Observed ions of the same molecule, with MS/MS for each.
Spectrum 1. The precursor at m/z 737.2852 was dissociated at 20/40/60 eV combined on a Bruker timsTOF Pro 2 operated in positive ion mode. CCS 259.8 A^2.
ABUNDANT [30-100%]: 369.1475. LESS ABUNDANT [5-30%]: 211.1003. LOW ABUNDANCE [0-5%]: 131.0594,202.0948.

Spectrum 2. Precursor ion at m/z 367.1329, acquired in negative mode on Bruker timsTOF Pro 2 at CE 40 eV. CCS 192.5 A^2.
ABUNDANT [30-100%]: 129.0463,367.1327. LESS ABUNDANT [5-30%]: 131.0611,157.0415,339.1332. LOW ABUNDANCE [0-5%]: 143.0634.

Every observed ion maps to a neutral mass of 368.1390 from 737.2852 as [2M+H]+; 368.1402 from 367.1329 as [M-H]-.
1. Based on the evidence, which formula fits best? C20H21ClN4O
2. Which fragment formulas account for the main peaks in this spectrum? from the [M-H]- precursor, 157.0415 C9H5N2O-, 131.0611 C8H7N2-, 129.0463 C8H5N2-
3. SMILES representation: O=C(Cc1c[nH]c2ncccc12)N1CCCN(c2ccccc2Cl)CC1
